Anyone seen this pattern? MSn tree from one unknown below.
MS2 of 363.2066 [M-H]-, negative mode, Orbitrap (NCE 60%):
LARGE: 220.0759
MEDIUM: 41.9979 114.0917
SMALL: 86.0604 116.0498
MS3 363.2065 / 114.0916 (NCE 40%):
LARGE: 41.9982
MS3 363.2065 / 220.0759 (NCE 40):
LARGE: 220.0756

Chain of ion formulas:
C23H27N2O2-, minus C17H15NO gives C6H12NO-
C23H27N2O2-, minus C8H17NO gives C15H10NO-
1. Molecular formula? C23H28N2O2
2. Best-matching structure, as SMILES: CCC(CC)C(=O)NCC(c1ccc(OC)cc1)c1c[nH]c2ccccc12
